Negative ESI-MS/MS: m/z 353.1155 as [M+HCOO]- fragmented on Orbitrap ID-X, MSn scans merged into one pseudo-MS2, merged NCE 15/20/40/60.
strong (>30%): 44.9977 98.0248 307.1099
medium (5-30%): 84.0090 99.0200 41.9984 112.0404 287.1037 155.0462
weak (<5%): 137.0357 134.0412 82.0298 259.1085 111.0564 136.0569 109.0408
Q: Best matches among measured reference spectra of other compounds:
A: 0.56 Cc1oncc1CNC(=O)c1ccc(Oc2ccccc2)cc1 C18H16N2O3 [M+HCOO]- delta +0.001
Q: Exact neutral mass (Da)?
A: 308.1172
Q: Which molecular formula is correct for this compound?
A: C15H17FN2O4
Q: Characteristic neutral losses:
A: CH2O2 (formic acid from the adduct) to 307.1099
Q: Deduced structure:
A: COC(CNC(=O)CN1C(=O)CCC1=O)c1cccc(F)c1
